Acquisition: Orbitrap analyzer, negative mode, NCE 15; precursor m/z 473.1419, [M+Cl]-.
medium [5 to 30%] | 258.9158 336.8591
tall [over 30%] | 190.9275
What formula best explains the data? C23H26N4O3S.
